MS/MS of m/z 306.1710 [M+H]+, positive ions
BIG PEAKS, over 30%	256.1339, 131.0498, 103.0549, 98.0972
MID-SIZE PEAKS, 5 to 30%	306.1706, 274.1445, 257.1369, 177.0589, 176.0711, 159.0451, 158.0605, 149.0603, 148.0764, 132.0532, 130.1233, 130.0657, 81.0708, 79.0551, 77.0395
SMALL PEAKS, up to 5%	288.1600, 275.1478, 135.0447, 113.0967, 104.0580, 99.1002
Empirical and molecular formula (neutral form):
C17H23NO4
What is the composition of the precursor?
C17H24NO4+
Which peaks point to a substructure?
77.0395 = phenyl
SMILES:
COC1CCCCC1NC(=O)CCc1ccccc1C(=O)O
Name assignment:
2-(2-{[(1S,2S)-2-methoxycyclohexyl]carbamoyl}ethyl)benzoic acid
Which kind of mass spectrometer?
Bruker timsTOF Pro 2
Energy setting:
20/40/60 eV combined
CCS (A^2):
169.9
